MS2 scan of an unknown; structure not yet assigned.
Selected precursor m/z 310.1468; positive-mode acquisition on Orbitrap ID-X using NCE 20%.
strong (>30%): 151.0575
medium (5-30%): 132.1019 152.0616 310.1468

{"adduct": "[M+H]+", "fragments": "151.0575 C9H11S+, 132.1019 C6H14NO2+", "formula": "C16H23NO3S", "rdbe": "6", "groups": "amide, thiophene", "smiles": "CN(CC1COCCO1)C(=O)C1(c2cccs2)CCCC1"}
